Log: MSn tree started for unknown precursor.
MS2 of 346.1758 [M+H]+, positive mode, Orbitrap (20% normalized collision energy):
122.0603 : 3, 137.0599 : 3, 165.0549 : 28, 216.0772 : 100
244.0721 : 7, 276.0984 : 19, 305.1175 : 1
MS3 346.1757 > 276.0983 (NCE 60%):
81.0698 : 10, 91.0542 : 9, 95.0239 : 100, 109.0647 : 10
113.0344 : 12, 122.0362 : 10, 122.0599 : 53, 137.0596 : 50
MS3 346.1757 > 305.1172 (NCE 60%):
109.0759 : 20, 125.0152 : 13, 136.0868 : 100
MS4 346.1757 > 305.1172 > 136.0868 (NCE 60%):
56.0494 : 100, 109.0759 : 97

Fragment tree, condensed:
C18H24N3O4+ -(C5H10)-> C13H14N3O4+
C18H24N3O4+ -(H9O2)-> C18H15N3O2+ -(C11H5O2)-> C7H10N3+
- Which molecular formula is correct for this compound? C18H23N3O4
- Translate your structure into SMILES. CCC(CC)n1nccc1C(=O)NC(C(=O)OC)c1cccc(O)c1
